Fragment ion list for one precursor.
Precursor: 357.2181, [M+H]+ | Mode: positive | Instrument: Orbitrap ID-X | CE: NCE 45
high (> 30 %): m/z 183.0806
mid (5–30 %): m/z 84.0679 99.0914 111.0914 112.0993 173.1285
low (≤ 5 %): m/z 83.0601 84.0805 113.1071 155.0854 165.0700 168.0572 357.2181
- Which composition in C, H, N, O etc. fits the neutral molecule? C21H28N2O3
- Which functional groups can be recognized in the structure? alcohol, tertiary amine, benzene ring, piperazine
- Structure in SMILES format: O(c1ccccc1)c1cccc(CN2CCN(CCOCCO)CC2)c1
